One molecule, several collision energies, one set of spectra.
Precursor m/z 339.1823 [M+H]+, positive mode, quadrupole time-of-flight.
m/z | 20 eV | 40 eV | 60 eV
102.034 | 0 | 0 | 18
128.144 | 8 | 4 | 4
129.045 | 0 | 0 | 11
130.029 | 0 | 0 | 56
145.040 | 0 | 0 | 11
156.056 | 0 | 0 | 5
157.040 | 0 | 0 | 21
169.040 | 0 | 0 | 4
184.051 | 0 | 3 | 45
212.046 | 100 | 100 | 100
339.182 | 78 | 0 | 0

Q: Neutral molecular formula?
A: C19H22N4O2
Q: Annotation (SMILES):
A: CC1(C)CCCN(C(=O)c2c[nH]n3c2nc(=O)c2ccccc23)CC1
